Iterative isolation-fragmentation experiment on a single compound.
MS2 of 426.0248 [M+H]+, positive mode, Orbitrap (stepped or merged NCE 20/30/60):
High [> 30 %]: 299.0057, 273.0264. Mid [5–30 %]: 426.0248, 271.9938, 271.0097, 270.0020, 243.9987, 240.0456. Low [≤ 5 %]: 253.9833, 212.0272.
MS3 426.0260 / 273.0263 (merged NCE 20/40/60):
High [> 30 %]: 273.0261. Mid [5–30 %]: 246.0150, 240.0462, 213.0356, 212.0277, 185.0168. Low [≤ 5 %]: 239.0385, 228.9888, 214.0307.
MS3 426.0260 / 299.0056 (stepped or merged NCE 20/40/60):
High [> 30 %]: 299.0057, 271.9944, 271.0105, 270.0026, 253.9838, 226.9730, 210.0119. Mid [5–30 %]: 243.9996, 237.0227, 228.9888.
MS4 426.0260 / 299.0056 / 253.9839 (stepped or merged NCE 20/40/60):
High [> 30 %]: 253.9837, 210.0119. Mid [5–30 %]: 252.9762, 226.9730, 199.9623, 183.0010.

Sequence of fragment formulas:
C19H13ClN5OS2+, minus C7H4ClNO gives C12H9N4S2+
C19H13ClN5OS2+, minus C6H6ClN gives C13H7N4OS2+, minus CH3NO gives C12H4N3S2+
What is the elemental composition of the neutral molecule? C19H12ClN5OS2
Proposed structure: s1c(C(=O)Nc2ccc(Cl)cc2)c(N)c2c(-c3cccs3)c(C#N)c(N)nc12
